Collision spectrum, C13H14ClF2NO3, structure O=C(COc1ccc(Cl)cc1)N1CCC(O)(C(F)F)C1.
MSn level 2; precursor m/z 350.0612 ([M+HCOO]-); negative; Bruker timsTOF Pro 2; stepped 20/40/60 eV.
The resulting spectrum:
s, >30%:
126.9942 96.0451 166.9911 264.0413
m, 5-30%:
304.0554 94.0293 158.0737 264.0350
w, <5%:
305.0259 144.0435 304.0500
Ion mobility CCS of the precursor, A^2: 174.4
